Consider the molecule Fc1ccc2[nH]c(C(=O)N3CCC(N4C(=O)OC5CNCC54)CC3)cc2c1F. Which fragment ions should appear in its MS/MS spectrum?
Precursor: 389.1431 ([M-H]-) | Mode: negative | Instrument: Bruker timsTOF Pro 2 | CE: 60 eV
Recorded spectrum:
127.0506  72% [C5H7N2O2-] | 151.0241  48% | 152.0316  100% [C8H4F2N-] | 179.0167  2% | 195.0372  4% [C9H5F2N2O-] | 207.0372  12% [C10H5F2N2O-] | 261.0861  24% [C14H11F2N2O-]
Collision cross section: 193.6
